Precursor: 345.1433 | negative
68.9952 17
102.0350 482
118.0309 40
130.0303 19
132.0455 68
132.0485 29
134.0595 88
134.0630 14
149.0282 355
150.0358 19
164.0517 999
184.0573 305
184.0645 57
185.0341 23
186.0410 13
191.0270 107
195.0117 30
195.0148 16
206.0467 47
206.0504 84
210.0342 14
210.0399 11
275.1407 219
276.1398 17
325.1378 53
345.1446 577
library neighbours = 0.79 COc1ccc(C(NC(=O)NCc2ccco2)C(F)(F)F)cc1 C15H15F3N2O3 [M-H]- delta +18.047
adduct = [M-H]-
neutral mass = 346.1504
formula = C16H21F3N2O3
smiles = O=C(NC(c1ccc(OC)cc1)C(F)(F)F)NC1(C)CCOCC1
instrument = Bruker timsTOF Pro 2
collision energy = stepped 20/40/60 eV
ccs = 181.2
